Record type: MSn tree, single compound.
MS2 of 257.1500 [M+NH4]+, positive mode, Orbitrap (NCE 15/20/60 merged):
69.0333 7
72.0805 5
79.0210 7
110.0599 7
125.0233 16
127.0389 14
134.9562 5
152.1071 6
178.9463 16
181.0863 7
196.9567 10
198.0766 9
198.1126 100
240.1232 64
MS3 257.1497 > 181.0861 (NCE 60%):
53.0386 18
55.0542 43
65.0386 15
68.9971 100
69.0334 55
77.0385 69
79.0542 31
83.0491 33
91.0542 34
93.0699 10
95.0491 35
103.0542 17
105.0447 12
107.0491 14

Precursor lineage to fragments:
C12H21N2O4+ -(C2H8N2O)-> C10H13O3+
Formula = C12H17NO4
Smiles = COc1cc(C(NC(C)=O)C(C)C)oc(=O)c1
Name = Campyrone C
